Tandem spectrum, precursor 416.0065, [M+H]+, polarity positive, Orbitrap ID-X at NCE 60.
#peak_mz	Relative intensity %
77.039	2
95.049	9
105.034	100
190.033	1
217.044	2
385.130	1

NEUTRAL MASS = 414.9990
FORMULA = C18H14BrN3O2S
FRAGMENTS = 105.034 C7H5O+
DIAGNOSTIC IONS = 105.034 = benzoyl; 77.039 = phenyl
GROUPS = amide, benzene ring, thiazole, aryl bromide
SMILES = O=C(Cc1csc(NC(=O)c2ccccc2)n1)Nc1cccc(Br)c1
